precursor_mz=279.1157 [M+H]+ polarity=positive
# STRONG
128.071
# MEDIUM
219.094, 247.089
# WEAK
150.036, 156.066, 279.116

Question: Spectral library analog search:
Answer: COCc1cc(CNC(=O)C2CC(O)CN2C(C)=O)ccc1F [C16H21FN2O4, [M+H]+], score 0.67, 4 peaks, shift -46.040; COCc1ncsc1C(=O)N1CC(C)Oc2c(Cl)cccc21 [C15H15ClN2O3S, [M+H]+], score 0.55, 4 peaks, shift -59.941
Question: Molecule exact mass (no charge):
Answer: 278.1078
Question: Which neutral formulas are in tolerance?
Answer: C9H19ClN6S (+1.4 ppm), C11H16F2N2O4 (+2.2 ppm), C12H12F2N6 (-2.6 ppm), C14H15F5 (-3.5 ppm), C15H19O3P (+4.5 ppm); 14 CHNOPSFCl formulas within 5 ppm
Question: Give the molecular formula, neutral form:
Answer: C11H16F2N2O4
Question: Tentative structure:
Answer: COC(=O)N1CCCC1C(=O)N1CC(OC(F)F)C1
Question: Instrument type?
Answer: Orbitrap ID-X
Question: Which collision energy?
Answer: 20% (normalized)
